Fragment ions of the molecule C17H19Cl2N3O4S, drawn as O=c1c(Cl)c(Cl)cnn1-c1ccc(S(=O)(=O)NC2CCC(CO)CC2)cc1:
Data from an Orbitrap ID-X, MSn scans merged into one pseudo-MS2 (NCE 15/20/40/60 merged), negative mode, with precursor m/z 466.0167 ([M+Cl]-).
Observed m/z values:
50.0033 27
63.9620 18
398.0668 16
430.0399 100
